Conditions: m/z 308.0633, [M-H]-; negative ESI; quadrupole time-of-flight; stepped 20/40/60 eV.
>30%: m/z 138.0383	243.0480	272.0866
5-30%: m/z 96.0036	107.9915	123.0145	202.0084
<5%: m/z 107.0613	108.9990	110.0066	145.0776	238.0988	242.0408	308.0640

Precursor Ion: C14H15ClN3OS-
Fragments: 272.0866 C14H14N3OS-; 243.0480 C12H9N3OS-; 138.0383 C7H8NS-
Formula: C14H16ClN3OS
Smiles: CCN(Cc1ccc(Cl)s1)C(=O)c1cc(C2CC2)[nH]n1
